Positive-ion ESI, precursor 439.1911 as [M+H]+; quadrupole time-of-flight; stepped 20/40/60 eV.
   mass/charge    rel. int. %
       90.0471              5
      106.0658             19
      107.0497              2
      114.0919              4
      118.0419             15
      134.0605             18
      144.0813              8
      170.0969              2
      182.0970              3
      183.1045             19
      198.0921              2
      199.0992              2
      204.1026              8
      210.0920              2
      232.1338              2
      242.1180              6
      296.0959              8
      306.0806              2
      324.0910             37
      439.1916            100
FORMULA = C21H30N2O6S
RDBE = 8
SMILES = COC(=O)C1(NC(=O)c2ccc(CN3CC(C)OC(C)C3)cc2)CCS(=O)(=O)CC1
